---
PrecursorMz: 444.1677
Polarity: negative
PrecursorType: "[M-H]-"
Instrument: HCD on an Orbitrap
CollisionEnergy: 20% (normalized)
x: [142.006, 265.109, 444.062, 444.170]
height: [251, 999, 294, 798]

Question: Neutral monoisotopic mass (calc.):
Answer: 445.1750
Question: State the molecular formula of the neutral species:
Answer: C24H23N5O4
Question: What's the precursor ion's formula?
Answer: C24H22N5O4-
Question: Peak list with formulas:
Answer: 265.109 C15H13N4O-
Question: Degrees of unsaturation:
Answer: 16
Question: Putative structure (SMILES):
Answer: COc1cc(NC(=O)N2CCc3c(nc4cc(-c5ccccc5)[nH]n4c3=O)C2)cc(OC)c1
